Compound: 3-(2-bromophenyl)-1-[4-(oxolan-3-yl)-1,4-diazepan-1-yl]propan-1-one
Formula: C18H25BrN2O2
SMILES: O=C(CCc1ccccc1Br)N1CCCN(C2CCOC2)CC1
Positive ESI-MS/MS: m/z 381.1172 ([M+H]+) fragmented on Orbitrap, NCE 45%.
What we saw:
# Large
58.065 [C3H8N+], 114.091 [C6H12NO+], 171.149 [C9H19N2O+], 182.980 [C8H8Br+], 268.033 [C12H15BrNO+]
# Medium
72.081 [C4H10N+], 100.076 [C5H10NO+], 126.091 [C7H12NO+], 128.107 [C7H14NO+], 143.118 [C7H15N2O+], 210.975 [C9H8BrO+], 338.075 [C16H21BrNO2+]
